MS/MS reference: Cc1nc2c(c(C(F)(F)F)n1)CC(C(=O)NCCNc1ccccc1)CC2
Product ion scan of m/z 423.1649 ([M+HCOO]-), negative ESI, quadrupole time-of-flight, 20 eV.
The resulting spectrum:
377.159;1.000,357.153;0.419,337.147;0.194,
195.074;0.193,423.165;0.020
